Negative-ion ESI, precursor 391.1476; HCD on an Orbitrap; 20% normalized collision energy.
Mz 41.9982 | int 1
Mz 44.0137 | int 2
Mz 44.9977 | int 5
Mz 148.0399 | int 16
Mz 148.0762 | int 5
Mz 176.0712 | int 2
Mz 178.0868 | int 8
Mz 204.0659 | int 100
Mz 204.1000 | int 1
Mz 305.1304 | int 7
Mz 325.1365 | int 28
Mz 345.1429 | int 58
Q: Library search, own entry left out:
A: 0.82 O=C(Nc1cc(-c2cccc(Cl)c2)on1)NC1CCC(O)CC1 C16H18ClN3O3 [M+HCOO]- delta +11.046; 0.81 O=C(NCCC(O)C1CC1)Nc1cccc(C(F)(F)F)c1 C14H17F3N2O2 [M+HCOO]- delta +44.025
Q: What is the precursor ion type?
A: [M+HCOO]-
Q: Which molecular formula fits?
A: C16H21F3N2O3
Q: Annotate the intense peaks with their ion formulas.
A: 345.1429 C16H20F3N2O3-, 325.1365 C16H19F2N2O3-, 204.0659 C11H10NO3-, 178.0868 C10H12NO2-, 148.0399 C8H6NO2-
Q: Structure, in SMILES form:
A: c1cccc2c1C(NC(=O)NC(C(C)C)C(F)(F)F)C(CO)CO2
